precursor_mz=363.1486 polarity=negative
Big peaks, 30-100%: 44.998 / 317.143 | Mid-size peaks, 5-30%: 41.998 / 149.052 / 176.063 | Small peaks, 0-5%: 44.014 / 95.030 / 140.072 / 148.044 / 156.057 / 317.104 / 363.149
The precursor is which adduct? [M+HCOO]-. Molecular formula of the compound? C16H19FN4O2. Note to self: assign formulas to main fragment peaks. 317.143 C16H18FN4O2-; 176.063 C9H7FN3-; 41.998 CNO-. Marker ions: 41.998 = cyanate. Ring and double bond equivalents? 9. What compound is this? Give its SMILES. O=C(Nc1cnn(-c2ccccc2F)c1)NC1CCC(O)CC1. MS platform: Orbitrap ID-X, MSn scans merged into one pseudo-MS2. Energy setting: stepped or merged NCE 15/20/40/60.
